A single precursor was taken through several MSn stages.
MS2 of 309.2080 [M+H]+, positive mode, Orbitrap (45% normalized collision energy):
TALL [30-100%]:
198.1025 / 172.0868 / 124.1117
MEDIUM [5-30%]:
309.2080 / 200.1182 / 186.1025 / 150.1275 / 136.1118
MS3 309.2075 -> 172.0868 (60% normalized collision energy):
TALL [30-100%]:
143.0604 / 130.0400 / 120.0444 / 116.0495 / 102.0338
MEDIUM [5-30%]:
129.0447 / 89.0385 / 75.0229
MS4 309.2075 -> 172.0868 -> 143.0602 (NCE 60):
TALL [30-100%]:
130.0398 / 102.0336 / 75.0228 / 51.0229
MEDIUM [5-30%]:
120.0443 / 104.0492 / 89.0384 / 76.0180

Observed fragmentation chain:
C19H25N4+ -(C9H15N)-> C10H10N3+ -(CH3N)-> C9H7N2+
{"formula": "C19H24N4", "smiles": "Cc1nnc(N2CC(N3CC4CCCC4C3)C2)c2ccccc12"}
